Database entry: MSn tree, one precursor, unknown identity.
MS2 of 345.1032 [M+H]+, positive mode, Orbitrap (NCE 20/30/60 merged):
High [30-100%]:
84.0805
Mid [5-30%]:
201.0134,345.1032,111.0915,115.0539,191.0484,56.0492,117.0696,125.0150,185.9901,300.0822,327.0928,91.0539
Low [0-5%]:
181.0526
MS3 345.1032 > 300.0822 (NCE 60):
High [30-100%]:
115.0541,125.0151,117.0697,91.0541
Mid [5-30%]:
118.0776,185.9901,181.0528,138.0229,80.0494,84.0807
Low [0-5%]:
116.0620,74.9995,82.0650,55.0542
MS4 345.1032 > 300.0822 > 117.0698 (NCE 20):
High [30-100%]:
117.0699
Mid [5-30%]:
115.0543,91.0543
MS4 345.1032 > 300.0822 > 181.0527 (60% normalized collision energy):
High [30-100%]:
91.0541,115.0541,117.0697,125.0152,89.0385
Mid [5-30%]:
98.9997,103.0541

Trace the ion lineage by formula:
C15H22ClN2O3S+ -(CH3NO)-> C14H19ClNO2S+ -(C5H10ClNO2S)-> C9H9+
1. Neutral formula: C15H21ClN2O3S
2. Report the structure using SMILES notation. C1(=O)NCCCCC1NS(=O)(=O)c1cc(C(C)C)ccc1Cl
3. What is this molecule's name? 2-chloro-N-(2-oxoazepan-3-yl)-5-(propan-2-yl)benzene-1-sulfonamide
